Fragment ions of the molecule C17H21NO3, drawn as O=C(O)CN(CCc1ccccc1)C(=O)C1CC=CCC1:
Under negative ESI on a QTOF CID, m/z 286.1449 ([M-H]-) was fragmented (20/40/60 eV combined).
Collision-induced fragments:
m/z 74.0250 : 51 (C2H4NO2-), 91.0551 : 123 (C7H7-), 138.0926 : 999 (C8H12NO-), 150.0925 : 62 (C9H12NO-), 178.0874 : 472 (C10H12NO2-), 182.0828 : 290 (C9H12NO3-), 286.1457 : 937 (C17H20NO3-).
Ion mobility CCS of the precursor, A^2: 175.3
